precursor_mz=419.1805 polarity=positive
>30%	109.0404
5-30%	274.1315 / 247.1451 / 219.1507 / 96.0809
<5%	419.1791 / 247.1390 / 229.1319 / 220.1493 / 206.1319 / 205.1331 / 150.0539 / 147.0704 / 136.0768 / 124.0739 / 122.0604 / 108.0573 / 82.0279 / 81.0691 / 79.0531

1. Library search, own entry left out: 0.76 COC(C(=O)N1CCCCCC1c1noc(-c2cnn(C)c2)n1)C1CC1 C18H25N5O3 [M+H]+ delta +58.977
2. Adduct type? [M+Na]+
3. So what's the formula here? C20H24N6O3
4. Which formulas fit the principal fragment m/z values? 219.1507 C13H19N2O+; 109.0404 C5H5N2O+; 96.0809 C6H10N+
5. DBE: 12
6. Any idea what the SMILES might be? Cn1cc(-c2nc(C3CCCCCN3C(=O)c3noc4c3CCCC4)no2)cn1
7. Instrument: Bruker timsTOF Pro 2
8. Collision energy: 40 eV
9. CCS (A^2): 207.3
